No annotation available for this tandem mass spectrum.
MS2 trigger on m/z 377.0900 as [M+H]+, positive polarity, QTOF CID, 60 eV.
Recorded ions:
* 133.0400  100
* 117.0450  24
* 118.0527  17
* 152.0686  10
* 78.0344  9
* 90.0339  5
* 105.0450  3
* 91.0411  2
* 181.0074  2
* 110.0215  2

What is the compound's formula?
C14H15F3N4O3S
Which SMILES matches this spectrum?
O=C1C(NS(=O)(=O)c2c[nH]c3ncccc23)CCCN1CC(F)(F)F
Q: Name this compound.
N-[2-oxo-1-(2,2,2-trifluoroethyl)piperidin-3-yl]-1H-pyrrolo[2,3-b]pyridine-3-sulfonamide
